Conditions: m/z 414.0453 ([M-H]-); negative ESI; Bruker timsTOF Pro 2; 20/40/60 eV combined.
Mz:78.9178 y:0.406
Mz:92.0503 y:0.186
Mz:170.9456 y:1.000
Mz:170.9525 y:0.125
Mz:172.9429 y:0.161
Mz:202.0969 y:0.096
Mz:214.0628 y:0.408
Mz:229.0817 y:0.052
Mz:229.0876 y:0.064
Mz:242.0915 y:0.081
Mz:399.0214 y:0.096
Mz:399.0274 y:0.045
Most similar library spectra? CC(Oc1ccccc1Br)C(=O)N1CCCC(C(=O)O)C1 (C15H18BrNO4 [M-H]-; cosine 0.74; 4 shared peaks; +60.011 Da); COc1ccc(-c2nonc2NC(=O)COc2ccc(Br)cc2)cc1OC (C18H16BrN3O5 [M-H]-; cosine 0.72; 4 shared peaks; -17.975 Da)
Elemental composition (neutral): C19H18BrN3O3
Annotate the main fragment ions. 399.0214 C18H14BrN3O3-; 242.0915 C13H12N3O2-; 214.0628 C11H8N3O2-; 202.0969 C11H12N3O-; 170.9456 C6H4BrO-; 78.9178 Br-
What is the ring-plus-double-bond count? 12
Can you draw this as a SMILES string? Cc1c(NC(=O)COc2ccc(Br)cc2)c(=O)n(-c2ccccc2)n1C
